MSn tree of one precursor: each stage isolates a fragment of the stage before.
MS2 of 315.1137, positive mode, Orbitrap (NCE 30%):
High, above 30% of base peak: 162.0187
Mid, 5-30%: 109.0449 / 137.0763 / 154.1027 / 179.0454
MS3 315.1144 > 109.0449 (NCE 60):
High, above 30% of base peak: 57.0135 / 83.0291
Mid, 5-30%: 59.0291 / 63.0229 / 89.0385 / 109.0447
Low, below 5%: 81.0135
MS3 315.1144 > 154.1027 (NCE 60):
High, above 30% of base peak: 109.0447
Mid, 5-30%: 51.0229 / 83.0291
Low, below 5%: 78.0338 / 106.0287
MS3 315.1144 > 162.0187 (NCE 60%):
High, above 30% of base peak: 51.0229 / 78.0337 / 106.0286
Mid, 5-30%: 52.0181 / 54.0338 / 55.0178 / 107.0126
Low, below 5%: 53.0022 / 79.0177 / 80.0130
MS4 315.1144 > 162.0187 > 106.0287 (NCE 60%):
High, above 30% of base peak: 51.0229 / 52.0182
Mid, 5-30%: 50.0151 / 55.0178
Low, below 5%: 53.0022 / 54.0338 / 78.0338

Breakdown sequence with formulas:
C17H16FN2O3+ -(C10H10N2O3)-> C7H6F+
C17H16FN2O3+ -(C8H3NO3)-> C9H13FN+
C17H16FN2O3+ -(C9H12FN)-> C8H4NO3+ -(C2O2)-> C6H4NO+
Precursor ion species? [M+H]+. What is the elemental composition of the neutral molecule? C17H15FN2O3. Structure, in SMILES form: CC(CNC(=O)c1cccc2[nH]c(=O)oc12)c1cccc(F)c1.
